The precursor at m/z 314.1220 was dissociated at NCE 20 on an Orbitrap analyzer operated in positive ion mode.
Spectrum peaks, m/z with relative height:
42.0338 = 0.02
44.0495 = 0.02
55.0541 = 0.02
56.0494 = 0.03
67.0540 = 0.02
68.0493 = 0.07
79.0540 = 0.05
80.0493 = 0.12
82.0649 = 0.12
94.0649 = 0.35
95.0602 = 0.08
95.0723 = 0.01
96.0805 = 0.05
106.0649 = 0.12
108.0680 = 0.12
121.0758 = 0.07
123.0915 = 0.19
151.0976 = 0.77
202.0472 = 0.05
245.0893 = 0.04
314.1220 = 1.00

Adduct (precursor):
[M+H]+
Monoisotopic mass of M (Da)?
313.1150
Top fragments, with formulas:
151.0976 C7H11N4+, 123.0915 C7H11N2+, 121.0758 C7H9N2+, 106.0649 C7H8N+, 94.0649 C6H8N+, 82.0649 C5H8N+, 80.0493 C5H6N+, 68.0493 C4H6N+
Predicted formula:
C13H14F3N5O
Q: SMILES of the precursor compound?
FC(F)(F)c1cccc(OC2CN(CCn3ccnn3)C2)n1
